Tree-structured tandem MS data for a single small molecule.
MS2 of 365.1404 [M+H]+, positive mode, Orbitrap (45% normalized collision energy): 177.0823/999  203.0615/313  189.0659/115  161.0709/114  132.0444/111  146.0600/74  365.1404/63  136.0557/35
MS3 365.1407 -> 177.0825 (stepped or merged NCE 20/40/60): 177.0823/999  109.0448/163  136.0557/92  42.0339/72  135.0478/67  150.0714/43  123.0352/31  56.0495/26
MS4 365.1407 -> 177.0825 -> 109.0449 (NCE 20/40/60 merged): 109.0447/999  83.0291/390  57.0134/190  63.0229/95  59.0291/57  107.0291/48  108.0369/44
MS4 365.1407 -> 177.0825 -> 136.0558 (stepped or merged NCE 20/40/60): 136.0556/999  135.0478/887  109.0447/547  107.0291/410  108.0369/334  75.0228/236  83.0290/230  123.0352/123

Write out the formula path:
C20H18FN4O2+ -(C10H8N2O2)-> C10H10FN2+ -(C2H3N)-> C8H7FN+
{"formula": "C20H17FN4O2", "smiles": "Cn1nc(-c2ccc(F)cc2)cc1C(=O)Nc1ccc2c(c1)C(=O)NCC2"}
